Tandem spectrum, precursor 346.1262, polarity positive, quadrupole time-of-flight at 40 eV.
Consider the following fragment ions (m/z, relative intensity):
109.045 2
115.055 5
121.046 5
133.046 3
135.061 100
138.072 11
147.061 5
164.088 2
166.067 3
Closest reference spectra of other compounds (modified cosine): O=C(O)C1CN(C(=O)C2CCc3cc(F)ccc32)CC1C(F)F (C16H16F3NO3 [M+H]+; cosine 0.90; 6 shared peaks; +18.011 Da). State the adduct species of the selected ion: [M+H]+. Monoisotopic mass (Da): 345.1176. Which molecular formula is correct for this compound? C19H17F2NO3. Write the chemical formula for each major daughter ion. 115.055 C9H7+. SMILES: O=C(O)C(CNC(=O)C1CCc2cc(F)ccc21)c1ccc(F)cc1.
